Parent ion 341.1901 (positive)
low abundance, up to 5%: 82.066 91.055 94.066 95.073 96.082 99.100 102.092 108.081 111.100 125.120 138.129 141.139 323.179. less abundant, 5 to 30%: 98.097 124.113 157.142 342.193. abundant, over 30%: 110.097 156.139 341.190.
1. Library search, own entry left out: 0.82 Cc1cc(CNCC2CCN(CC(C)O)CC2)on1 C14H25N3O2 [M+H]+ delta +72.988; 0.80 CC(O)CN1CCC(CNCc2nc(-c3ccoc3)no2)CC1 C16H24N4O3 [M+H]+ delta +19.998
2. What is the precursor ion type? [M+H]+
3. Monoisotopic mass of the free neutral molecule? 340.1821
4. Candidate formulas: C12H23F3N6O2 (-1.9 ppm), C17H28N2O3S (+2.2 ppm), C18H21FN6 (+4.9 ppm), C14H24N6O4 (-9.1 ppm), C16H27F3O4 (-9.8 ppm); 41 CHNOPSFCl formulas within 10 ppm
5. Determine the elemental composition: C17H28N2O3S
6. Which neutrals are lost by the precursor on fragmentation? H2O (water) to 323.179
7. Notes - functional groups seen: alcohol; tertiary amine; sulfonamide; benzene ring; piperidine
8. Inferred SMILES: Cc1cccc(S(=O)(=O)N(C)CC2CCN(CC(C)O)CC2)c1
9. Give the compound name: N-{[1-(2-hydroxypropyl)piperidin-4-yl]methyl}-N,3-dimethylbenzene-1-sulfonamide
10. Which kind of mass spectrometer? Bruker timsTOF Pro 2
11. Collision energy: 20/40/60 eV combined
12. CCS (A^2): 181.1
